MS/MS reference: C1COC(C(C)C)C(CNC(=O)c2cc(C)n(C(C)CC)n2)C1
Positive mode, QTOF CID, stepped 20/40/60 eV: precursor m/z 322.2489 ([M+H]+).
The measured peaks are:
mz:81.0701; ab:6; ion:C6H9+
mz:109.0401; ab:100; ion:C5H5N2O+
mz:141.1277; ab:3; ion:C9H17O+
mz:165.1028; ab:73; ion:C9H13N2O+
mz:182.1292; ab:24; ion:C9H16N3O+
mz:194.1291; ab:7; ion:C10H16N3O+
mz:322.2495; ab:62; ion:C18H32N3O2+
CCS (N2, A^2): 184.2
